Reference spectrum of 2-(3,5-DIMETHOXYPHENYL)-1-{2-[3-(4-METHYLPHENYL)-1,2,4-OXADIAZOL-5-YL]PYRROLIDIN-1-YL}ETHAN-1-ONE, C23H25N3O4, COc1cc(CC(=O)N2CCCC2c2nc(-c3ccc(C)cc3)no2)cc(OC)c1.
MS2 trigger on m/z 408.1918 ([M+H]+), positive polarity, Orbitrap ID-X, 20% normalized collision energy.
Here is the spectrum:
<5%:
276.1230 179.0701 [C10H11O3+] 151.0754 [C9H11O2+]
5-30%:
408.1913 [C23H26N3O4+] 230.1289 [C13H16N3O+]
>30%:
248.1280 [C14H18NO3+] 70.0649 [C4H8N+]
